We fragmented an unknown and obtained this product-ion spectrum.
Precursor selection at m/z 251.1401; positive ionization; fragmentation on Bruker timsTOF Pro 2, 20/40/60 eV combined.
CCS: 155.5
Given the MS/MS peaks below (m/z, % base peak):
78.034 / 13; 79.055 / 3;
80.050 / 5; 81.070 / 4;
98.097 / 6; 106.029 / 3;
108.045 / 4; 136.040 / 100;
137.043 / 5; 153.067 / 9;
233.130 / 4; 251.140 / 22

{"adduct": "[M+H]+", "neutral_mass": "250.1317", "precursor_ion": "C13H19N2O3+", "fragments": "153.067 C7H9N2O2+, 136.040 C7H6NO2+, 98.097 C6H12N+, 80.050 C5H6N+, 78.034 C5H4N+", "formula": "C13H18N2O3", "rdbe": "6", "groups": "amide; alcohol; methoxy; pyridine", "name": "N-[(1S,3R)-3-(hydroxymethyl)cyclopentyl]-2-methoxypyridine-3-carboxamide", "smiles": "COc1ncccc1C(=O)NC1CCC(CO)C1"}
